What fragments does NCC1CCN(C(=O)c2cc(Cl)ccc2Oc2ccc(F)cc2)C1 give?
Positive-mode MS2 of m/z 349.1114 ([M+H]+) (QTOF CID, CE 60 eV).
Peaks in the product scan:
strong (>30%): 157.0454 [C11H6F+] 186.0479 214.0430 249.0124 [C13H7ClFO2+]
medium (5-30%): 213.0364 [C13H6FO2+]
weak (<5%): 75.0239 95.0302 [C6H4F+] 111.0005 173.0159 185.0404 [C12H6FO+] 193.0222 [C11H7ClF+] 220.0099 [C12H6ClFO+]
CCS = 181.2
